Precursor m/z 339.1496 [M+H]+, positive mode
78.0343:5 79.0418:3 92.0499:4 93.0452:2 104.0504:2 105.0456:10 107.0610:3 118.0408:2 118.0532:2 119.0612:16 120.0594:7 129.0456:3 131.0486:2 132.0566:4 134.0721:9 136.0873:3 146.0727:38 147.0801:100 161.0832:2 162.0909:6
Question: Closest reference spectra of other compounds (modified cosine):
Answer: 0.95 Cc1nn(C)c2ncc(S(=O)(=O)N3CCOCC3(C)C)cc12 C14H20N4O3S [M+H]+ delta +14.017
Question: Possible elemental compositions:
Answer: C10H17F3N8O2 (-1.0 ppm), C15H22N4O3S (+3.1 ppm), C9H22ClF3N6O2 (-6.4 ppm); 51 CHNOPSFCl formulas within 10 ppm
Question: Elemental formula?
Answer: C15H22N4O3S
Question: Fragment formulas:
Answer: 146.0727 C8H8N3+, 134.0721 C7H8N3+, 132.0566 C7H6N3+, 92.0499 C6H6N+, 78.0343 C5H4N+
Question: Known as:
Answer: 4-({1,3-dimethyl-1H-pyrazolo[3,4-b]pyridin-5-yl}sulfonyl)-3-ethyl-3-methylmorpholine
Question: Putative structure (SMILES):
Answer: CCC1(C)COCCN1S(=O)(=O)c1cnc2c(c1)c(C)nn2C
Question: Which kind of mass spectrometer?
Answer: Bruker timsTOF Pro 2
Question: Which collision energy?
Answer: 60 eV
Question: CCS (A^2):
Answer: 180.1
